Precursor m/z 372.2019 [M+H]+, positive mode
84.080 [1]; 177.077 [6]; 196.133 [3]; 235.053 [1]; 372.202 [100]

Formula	C19H25N5O3
Fragments	177.077 C8H9N4O+
Smiles	O=C(C1CCCCO1)N1CCC(COc2ccc3nnc(C4CC4)n3n2)C1
Instrument	Orbitrap ID-X
Collision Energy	NCE 20
